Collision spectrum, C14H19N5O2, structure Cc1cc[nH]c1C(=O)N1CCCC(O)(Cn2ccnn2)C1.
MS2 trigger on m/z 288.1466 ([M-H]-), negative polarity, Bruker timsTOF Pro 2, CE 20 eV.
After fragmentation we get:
**strong** 288.1473 [C14H18N5O2-], 219.1139 [C12H15N2O2-]
**medium** 205.0978 [C11H13N2O2-], 201.1036 [C12H13N2O-], 68.0251 [C2H2N3-]
**weak** 137.0733 [C7H9N2O-]
Collision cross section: 175.0
